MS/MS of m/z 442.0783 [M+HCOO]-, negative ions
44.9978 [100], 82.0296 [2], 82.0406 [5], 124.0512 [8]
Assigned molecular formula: C18H15ClF3N3O2. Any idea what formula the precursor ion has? C19H16ClF3N3O4-. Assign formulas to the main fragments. 124.0512 C5H6N3O-, 82.0406 C3H4N3-. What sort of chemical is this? Benzene and substituted derivatives / Diphenylethers. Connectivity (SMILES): FC(F)(F)c1cc(Oc2ccc(Cl)cc2)ccc1C(C)(O)Cn1cncn1. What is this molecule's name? Mefentrifluconazole. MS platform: Orbitrap ID-X. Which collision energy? NCE 60.
